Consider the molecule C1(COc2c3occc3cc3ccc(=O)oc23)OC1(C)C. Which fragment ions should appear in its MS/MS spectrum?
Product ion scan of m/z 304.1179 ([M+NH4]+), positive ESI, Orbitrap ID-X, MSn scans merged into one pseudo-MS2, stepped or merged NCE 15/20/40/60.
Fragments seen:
(269.081, 400) [C16H13O4+]
(227.070, 120) [C14H11O3+]
(203.034, 999) [C11H7O4+]
(201.018, 178) [C11H5O4+]
(173.023, 195) [C10H5O3+]
(147.044, 644)
(131.049, 107)
(129.033, 112)
(91.054, 291)
(89.038, 116)
(67.054, 145) [C5H7+]
(65.039, 143) [C5H5+]
